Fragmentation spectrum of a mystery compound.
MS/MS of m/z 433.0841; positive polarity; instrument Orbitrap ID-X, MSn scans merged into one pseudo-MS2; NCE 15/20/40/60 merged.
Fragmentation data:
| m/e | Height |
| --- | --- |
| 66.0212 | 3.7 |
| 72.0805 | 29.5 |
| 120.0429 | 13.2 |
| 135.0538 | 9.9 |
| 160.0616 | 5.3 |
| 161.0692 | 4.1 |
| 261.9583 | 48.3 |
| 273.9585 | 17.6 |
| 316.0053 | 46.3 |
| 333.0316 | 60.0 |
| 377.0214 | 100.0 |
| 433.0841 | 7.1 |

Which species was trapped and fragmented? [M+H]+. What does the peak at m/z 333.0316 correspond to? C9H14IN6+. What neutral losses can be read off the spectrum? C4H8 (butene) to 377.0214, C5H8O2 (a Boc group, as isobutene + CO2) to 333.0316. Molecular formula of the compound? C14H21IN6O2. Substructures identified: carbamate; pyrazole; pyrimidine. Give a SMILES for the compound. CC(C)(C)OC(=O)NCCCCn1nc(I)c2c(N)ncnc21.
